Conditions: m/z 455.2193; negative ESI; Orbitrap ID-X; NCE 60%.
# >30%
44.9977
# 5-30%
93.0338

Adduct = [M+HCOO]-
Candidate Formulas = C24H30N2O4 (+1.3 ppm), C19H39ClN2OS2 (+4.5 ppm), C16H35ClN6O2S (-4.8 ppm); 37 CHNOPSFCl formulas within 5 ppm
Formula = C24H30N2O4
Fragments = 44.9977 CHO2-
Rdbe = 11
Groups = amide, carbamate, benzene ring, piperidine
Smiles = CCCCOc1ccc(C(=O)NCC2CCN(C(=O)Oc3ccccc3)CC2)cc1
